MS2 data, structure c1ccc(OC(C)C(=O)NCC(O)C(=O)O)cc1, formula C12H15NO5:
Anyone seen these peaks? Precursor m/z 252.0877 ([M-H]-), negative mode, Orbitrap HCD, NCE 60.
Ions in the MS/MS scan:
masses <- c(93.034, 92.050, 41.998, 44.998, 104.035, 43.018, 71.013)
heights <- c(1.00, 0.89, 0.11, 0.04, 0.03, 0.02, 0.02)
